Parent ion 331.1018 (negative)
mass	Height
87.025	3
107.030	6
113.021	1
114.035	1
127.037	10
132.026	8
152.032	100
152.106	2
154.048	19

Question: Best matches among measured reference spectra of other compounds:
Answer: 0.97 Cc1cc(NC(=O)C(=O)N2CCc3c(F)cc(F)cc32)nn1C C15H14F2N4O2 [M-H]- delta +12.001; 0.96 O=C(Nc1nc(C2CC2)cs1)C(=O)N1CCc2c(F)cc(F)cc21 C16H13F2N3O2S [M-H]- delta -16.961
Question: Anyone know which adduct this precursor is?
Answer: [M-H]-
Question: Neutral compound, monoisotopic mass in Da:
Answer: 332.1085
Question: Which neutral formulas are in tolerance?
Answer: C16H14F2N4O2 (+1.8 ppm), C12H21N4O3PS (+5.7 ppm), C10H17ClN8O3 (-6.4 ppm); 76 CHNOPSFCl formulas within 10 ppm
Question: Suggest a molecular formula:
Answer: C16H14F2N4O2
Question: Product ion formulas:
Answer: 154.048 C8H6F2N-, 152.032 C8H4F2N-, 127.037 C7H5F2-, 107.030 C7H4F-
Question: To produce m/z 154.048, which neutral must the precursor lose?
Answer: C8H7N3O2
Question: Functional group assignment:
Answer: amide; benzene ring; pyrimidine; aryl fluoride
Question: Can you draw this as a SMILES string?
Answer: CCc1ncc(NC(=O)C(=O)N2CCc3c(F)cc(F)cc32)cn1
Question: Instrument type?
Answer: Bruker timsTOF Pro 2
Question: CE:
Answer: 60 eV
Question: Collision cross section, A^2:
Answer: 178.7
